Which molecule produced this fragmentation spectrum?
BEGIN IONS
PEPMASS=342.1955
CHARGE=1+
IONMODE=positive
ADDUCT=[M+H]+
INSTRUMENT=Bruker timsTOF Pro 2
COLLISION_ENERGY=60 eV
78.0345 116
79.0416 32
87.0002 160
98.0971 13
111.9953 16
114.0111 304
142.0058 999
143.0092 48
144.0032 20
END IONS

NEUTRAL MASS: 341.1870
PRECURSOR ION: C17H29ClN3O2+
FRAGMENTS: 142.0058 C6H5ClNO+, 114.0111 C5H5ClN+, 78.0345 C5H4N+
FORMULA: C17H28ClN3O2
GROUPS: amide, alcohol, tertiary amine, piperidine, aryl chloride
SMILES: CC(C)N(CCO)CC1CCN(C(=O)c2cc(Cl)cn2C)CC1
